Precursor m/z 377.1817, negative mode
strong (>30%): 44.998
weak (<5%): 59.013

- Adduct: [M+HCOO]-
- Neutral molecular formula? C16H28O7
- Major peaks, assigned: 44.998 CHO2-
- Telltale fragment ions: 59.013 = acetate or sugar cross-ring ion
- Which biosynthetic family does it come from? Terpenoids > Monoterpenoids
- Give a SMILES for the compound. CC(C)=CCC(O)C(C)=CCOC1OC(CO)C(O)C(O)C1O
- Compound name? Rosiridin
- Instrument: Orbitrap ID-X
- Energy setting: NCE 60
